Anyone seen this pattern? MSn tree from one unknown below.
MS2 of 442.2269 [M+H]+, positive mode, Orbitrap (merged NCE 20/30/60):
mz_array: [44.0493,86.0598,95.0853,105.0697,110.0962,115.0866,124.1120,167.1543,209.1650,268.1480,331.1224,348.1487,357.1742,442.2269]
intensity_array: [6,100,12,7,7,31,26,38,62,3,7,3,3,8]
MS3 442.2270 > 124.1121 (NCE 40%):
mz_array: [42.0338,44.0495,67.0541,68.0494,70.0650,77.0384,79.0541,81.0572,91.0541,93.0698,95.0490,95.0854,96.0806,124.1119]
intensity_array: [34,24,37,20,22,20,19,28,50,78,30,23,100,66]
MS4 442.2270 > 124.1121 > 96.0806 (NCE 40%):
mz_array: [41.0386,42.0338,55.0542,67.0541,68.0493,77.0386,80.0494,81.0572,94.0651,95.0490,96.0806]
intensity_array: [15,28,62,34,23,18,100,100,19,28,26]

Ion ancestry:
C23H32N5O2S+ -(C15H18N4O2S)-> C8H14N+ -(C2H4)-> C6H10N+
1. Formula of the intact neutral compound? C23H31N5O2S
2. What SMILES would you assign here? CC(=O)N1CCN(Cc2nnc(C(=O)NCc3ccc(C)cc3)s2)CC12CCCCC2
